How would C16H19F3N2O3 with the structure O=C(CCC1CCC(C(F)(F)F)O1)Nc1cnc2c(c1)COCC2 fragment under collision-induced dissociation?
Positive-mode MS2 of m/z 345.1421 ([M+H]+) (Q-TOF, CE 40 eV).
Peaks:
# Product m/z	Relative intensity	annotation
121.0766	238
122.0607	25
151.0870	741	C8H11N2O+
152.0713	45
177.0638	62
195.0635	36	C8H10F3O2+
315.1328	424	C15H18F3N2O2+
345.1429	999	C16H20F3N2O3+
CCS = 173.8
